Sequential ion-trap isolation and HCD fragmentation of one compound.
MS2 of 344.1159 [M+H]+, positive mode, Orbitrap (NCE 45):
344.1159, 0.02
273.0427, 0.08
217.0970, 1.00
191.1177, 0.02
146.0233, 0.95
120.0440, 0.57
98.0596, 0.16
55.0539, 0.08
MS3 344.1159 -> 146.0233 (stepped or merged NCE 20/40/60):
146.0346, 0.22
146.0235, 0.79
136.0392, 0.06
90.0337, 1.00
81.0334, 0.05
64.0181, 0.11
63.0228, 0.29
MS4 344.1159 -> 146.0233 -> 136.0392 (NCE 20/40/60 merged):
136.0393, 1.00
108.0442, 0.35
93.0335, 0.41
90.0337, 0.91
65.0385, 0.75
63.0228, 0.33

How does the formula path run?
C18H19ClN3O2+ -(C10H15ClN2)-> C8H4NO2+
Question: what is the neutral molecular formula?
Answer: C18H18ClN3O2
Question: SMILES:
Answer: O=C(Nc1ccc(C(=O)N2CCCC2)cc1)Nc1cccc(Cl)c1
